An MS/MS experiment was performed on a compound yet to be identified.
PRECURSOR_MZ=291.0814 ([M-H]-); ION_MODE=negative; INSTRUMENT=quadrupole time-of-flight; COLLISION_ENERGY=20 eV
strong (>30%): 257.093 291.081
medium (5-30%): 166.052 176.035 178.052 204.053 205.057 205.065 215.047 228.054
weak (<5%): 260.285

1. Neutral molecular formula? C14H16N2O3S
2. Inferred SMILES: CCc1cnc(CN(C)C(=O)c2cc(O)cc(O)c2)s1
3. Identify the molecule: N-[(5-ethyl-1,3-thiazol-2-yl)methyl]-3,5-dihydroxy-N-methylbenzamide
